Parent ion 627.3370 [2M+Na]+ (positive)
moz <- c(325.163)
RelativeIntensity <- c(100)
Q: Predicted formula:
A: C16H22N4O2
Q: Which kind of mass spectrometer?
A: Bruker timsTOF Pro 2
Q: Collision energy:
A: 40 eV
Q: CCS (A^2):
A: 250.3
